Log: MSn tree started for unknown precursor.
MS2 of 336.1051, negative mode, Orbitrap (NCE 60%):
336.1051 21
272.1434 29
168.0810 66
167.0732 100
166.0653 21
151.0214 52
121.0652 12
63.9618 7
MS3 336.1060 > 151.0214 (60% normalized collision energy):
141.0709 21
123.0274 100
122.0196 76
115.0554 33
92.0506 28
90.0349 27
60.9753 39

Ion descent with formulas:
C20H18NO2S- -(C12H11NO)-> C8H7OS-
{"adduct": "[M-H]-", "formula": "C20H19NO2S", "smiles": "Cc1ccc(S(=O)(=O)Nc2ccc(-c3ccccc3)cc2)c(C)c1", "name": "N-[1,1'-biphenyl]-4-yl-2,4-dimethylbenzenesulfonamide"}
